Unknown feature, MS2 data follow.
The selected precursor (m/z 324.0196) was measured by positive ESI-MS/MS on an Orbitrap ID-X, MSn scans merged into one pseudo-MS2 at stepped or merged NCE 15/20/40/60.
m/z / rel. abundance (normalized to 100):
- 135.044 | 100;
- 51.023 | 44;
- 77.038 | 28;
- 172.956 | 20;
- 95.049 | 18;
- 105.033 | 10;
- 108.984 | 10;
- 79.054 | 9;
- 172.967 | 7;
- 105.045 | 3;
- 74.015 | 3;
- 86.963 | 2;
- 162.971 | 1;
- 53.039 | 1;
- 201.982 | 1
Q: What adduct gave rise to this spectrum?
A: [M+H]+
Q: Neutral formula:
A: C15H11Cl2NO3
Q: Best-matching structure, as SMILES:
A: N(Cc1ccc2c(c1)OCO2)C(=O)c1c(Cl)cccc1Cl
Q: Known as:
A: Alda-1
